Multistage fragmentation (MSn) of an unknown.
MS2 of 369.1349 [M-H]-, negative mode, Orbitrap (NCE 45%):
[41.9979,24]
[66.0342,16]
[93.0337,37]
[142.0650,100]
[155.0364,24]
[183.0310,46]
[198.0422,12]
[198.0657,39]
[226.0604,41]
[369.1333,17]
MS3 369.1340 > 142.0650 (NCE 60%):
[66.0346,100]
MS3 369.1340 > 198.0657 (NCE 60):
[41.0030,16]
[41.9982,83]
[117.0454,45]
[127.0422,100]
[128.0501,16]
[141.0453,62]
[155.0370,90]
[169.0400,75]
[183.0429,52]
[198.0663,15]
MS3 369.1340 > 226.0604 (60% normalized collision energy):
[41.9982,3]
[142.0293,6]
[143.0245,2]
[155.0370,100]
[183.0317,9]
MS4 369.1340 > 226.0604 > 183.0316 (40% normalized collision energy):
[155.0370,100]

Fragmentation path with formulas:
C22H17N4O2- -(C10H9N)-> C12H8N3O2- -(CH3N2)-> C11H5NO2-
formula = C22H18N4O2
smiles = Cn1nc(-c2ccccc2NC(=O)c2ccc(-n3cccc3)cc2)ccc1=O
